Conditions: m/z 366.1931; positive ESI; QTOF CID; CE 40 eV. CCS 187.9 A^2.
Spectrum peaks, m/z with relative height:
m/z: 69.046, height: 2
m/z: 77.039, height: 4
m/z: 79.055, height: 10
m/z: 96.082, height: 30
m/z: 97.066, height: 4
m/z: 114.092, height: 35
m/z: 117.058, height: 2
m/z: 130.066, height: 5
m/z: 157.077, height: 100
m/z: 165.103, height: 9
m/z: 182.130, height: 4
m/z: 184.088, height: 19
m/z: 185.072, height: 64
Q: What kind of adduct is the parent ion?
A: [M+H]+
Q: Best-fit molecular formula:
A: C20H23N5O2
Q: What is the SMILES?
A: O=C(Cc1ccn(-c2ccccc2)n1)NC1CC(Cn2cccn2)CC1O
